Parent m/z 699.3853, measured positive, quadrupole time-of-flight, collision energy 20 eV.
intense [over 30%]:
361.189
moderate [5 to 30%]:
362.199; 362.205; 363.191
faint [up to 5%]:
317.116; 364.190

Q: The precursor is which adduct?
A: [2M+Na]+
Q: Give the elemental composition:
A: C21H26N2O2
Q: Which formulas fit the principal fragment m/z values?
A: 361.189 C21H26N2NaO2+
